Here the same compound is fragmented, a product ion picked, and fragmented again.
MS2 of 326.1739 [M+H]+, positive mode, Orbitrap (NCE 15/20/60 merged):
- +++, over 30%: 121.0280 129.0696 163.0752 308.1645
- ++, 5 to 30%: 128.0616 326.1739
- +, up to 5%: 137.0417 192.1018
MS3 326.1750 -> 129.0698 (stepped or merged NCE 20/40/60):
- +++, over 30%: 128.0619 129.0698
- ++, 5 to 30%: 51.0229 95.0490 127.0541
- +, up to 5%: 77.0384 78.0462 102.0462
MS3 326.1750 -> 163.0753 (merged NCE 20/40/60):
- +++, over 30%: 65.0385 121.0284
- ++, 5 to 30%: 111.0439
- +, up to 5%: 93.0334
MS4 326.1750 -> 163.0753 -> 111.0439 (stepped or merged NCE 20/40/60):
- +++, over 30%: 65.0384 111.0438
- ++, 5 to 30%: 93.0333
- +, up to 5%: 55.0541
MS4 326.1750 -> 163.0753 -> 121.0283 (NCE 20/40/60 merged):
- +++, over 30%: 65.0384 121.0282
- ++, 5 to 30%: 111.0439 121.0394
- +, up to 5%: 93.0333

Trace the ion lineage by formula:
C20H24NO3+ -(C10H15NO3)-> C10H9+
C20H24NO3+ -(C10H13NO)-> C10H11O2+ -(C4H4)-> C6H7O2+
C20H24NO3+ -(C10H13NO)-> C10H11O2+ -(C3H6)-> C7H5O2+
Q: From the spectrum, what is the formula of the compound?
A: C20H23NO3
Q: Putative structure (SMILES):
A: CC(C)Oc1ccc(C(=O)NCC2(O)Cc3ccccc3C2)cc1
